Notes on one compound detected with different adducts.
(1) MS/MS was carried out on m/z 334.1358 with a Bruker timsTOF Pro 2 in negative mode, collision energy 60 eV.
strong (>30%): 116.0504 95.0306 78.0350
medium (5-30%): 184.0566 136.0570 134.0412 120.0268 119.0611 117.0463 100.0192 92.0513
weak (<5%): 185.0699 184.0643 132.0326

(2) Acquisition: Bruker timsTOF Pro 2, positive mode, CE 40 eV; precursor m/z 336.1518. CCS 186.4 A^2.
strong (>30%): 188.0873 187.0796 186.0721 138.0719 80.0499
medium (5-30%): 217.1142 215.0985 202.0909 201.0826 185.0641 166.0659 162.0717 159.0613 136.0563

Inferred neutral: 335.1431 from 334.1358 as [M-H]-; 335.1445 from 336.1518 as [M+H]+
Question: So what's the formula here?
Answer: C20H18FN3O
Question: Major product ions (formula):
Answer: from the [M-H]- precursor, 134.0412 C8H5FN-; 117.0463 C7H5N2-; 116.0504 C8H6N-; 95.0306 C6H4F-; 78.0350 C5H4N-
Question: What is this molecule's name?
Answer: 3-[(4-fluorophenyl)(pyridin-3-yl)methyl]-3-methyl-1-phenylurea
Question: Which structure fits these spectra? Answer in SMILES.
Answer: CN(C(=O)Nc1ccccc1)C(c1ccc(F)cc1)c1cccnc1
